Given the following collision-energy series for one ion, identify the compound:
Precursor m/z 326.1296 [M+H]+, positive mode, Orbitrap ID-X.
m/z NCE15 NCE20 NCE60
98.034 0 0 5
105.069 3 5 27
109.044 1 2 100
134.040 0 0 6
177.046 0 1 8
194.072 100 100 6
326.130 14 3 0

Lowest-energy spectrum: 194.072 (C9H9FN3O+) on top. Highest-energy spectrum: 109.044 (C7H6F+) on top.
Question: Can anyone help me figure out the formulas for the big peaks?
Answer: 194.072 C9H9FN3O+; 109.044 C7H6F+; 105.069 C8H9+
Question: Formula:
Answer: C18H16FN3O2
Question: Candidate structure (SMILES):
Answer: Cc1ccc(CC(=O)Nc2nnc(Cc3ccc(F)cc3)o2)cc1
